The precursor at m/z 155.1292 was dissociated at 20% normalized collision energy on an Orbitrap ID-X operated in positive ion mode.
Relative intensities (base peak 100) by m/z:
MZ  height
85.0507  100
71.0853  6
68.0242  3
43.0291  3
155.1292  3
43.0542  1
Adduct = [M+H]+
Formula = C7H14N4
Fragments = 85.0507 C2H5N4+, 71.0853 C5H11+, 68.0242 C2H2N3+, 43.0291 CH3N2+
